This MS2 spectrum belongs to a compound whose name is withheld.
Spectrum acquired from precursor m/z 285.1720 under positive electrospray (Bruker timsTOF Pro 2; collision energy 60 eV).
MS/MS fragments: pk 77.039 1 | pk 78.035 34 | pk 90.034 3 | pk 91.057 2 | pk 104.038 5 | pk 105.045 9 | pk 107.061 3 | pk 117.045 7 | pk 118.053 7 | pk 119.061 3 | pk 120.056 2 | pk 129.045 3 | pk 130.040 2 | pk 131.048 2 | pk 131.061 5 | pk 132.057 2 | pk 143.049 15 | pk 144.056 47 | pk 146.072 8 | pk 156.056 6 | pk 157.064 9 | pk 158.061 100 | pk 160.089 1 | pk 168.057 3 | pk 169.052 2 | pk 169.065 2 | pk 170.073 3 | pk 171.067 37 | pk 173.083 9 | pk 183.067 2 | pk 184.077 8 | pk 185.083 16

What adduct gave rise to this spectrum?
[M+H]+
So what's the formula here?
C16H20N4O
Functional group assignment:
aniline nitrogen, nitrile, pyridine, imidazole
Which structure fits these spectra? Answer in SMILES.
CN(CCC1CCOCC1)c1nc2ccccn2c1C#N
